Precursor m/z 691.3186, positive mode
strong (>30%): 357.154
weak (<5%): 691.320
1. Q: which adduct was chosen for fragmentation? [2M+Na]+
2. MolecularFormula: C16H22N4O4
3. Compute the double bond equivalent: 8
4. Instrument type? Bruker timsTOF Pro 2
5. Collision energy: 20 eV
6. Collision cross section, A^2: 252.2
